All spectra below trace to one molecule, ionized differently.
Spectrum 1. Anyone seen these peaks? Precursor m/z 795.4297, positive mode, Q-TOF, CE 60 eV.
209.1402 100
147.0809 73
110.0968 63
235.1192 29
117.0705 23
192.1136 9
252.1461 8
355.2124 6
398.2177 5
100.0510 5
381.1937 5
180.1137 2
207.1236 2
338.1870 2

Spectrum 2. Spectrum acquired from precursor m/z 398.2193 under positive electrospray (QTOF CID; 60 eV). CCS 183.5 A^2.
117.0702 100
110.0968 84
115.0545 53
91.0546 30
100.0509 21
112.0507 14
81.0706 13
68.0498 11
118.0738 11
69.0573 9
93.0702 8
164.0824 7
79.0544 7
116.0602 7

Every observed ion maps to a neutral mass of 397.2112 from 795.4297 as [2M+H]+, 397.2120 from 398.2193 as [M+H]+.
Identify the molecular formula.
C21H27N5O3
Annotate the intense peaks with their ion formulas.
from the [2M+H]+ precursor, 235.1192 C11H15N4O2+, 209.1402 C10H17N4O+, 147.0809 C10H11O+, 117.0705 C9H9+, 110.0968 C7H12N+
Report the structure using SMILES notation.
Cn1c(C2C(C3CC3)CCN2C(=O)NCc2cccc3c2CCOC3)n[nH]c1=O
